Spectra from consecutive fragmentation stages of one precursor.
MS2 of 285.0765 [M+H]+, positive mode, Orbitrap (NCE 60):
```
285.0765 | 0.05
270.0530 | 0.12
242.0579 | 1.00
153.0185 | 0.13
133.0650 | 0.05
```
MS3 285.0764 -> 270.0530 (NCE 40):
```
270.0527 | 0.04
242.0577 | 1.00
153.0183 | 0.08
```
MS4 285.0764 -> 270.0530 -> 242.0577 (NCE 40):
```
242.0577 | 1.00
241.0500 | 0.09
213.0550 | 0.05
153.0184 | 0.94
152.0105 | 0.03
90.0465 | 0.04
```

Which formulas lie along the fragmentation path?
C16H13O5+ -(CH3)-> C15H10O5+ -(CO)-> C14H10O4+
Q: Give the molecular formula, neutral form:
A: C16H12O5
Q: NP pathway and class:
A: Shikimates and Phenylpropanoids > Flavonoids
Q: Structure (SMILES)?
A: O=c1cc(-c2ccc(OC)cc2)oc2cc(O)cc(O)c12
Q: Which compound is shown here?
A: acacetin
